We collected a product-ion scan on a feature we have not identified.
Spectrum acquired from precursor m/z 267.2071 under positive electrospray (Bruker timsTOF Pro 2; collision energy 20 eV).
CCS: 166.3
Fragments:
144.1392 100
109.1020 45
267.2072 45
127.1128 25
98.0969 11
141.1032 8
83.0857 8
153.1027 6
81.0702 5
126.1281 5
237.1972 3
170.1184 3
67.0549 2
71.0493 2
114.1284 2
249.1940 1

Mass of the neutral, [M+H]+ basis: 267.2071 - 1.0073 = 266.1998 Da
5 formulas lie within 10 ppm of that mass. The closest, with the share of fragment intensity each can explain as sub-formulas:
C8H26N8S -1.1 ppm, 13%
C15H26N2O2 +1.5 ppm, 100%
C12H27FN2O3 -2.8 ppm, 46%
C10H27ClN6 +4.7 ppm, 1%
C8H23FN8O +7.3 ppm, 69%
m/z 170.1184 -> C9H16NO2+ (from C15H26N2O2); no match within C8H23FN8O.
The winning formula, C15H26N2O2, shows a +1.5 ppm deviation and RDBE 4.
Key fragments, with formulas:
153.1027 C8H13N2O+, loss of C7H14O
144.1392 C8H18NO+, loss of C7H9NO
141.1032 C7H13N2O+, loss of C8H14O
127.1128 C8H15O+, loss of C7H12N2O
109.1020 C8H13+, loss of C7H14N2O2
98.0969 C6H12N+, loss of C9H15NO2
83.0857 C6H11+, loss of C9H16N2O2
Substructure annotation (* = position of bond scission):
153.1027 *CNC(=O)NC1CC=CCC1
144.1392 *NCC1CCOC1C(C)C
141.1032 *NC(=O)NC1CC=CCC1
127.1128 *CC1CCOC1C(C)C
Record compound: 1-(cyclohex-3-en-1-yl)-3-{[(2R,3R)-2-(propan-2-yl)oxolan-3-yl]methyl}urea [C15H26N2O2] CC(C)C1OCCC1CNC(=O)NC1CC=CCC1
